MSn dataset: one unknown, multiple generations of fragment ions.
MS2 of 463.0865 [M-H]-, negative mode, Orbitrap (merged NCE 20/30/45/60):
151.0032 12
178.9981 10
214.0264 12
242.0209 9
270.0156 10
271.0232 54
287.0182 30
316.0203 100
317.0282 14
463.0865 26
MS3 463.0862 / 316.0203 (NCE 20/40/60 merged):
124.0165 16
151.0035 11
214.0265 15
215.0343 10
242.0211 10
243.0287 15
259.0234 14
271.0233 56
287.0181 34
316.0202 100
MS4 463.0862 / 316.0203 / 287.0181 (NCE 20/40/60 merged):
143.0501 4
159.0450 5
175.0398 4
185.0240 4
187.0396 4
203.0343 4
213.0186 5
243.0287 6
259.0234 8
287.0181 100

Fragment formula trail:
C21H19O12-, minus C6H11O4 gives C15H8O8-, minus CHO gives C14H7O7-
Which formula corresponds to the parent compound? C21H20O12
Annotated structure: CC1OC(Oc2c(-c3cc(O)c(O)c(O)c3)oc3cc(O)cc(O)c3c2=O)C(O)C(O)C1O
Chemical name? Myricitrin
Reported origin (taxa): Morella rubra, Vicia faba and others
